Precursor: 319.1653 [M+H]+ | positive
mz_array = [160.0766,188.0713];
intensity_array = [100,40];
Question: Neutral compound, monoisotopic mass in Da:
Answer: 318.1580
Question: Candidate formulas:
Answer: C17H22N2O4 (+0.2 ppm), C17H28ClFS (-1.3 ppm), C18H18N6 (-4.0 ppm), C16H25F2O2P (+6.3 ppm), C11H24F2N2O6 (-7.0 ppm); 34 CHNOPSFCl formulas within 10 ppm
Question: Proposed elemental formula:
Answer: C17H22N2O4
Question: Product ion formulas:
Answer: 188.0713 C11H10NO2+, 160.0766 C10H10NO+
Question: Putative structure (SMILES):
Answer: CC(C)CC(NC(=O)C(C)N1Cc2ccccc2C1=O)C(=O)O
Question: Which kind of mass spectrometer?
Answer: Bruker timsTOF Pro 2
Question: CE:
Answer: 20 eV
Question: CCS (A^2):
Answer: 263.3
